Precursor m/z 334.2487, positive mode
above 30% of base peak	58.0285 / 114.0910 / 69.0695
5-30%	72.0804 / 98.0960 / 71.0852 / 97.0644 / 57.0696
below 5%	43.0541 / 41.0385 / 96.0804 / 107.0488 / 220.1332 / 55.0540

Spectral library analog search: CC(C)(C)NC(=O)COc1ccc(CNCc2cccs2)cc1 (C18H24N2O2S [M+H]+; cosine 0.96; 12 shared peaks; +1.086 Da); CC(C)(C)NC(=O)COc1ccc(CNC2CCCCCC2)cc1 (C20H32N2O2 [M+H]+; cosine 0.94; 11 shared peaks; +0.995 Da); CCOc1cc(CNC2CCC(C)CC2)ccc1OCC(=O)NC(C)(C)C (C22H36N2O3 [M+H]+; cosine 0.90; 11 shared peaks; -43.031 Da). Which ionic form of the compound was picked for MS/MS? [M+H]+. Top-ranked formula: C19H31N3O2. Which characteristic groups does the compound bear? amide, secondary amine, benzene ring, piperidine. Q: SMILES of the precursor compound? CC(C)(C)NC(=O)COc1ccc(CNCC2CCNCC2)cc1. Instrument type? Orbitrap ID-X. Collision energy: 60% (normalized).
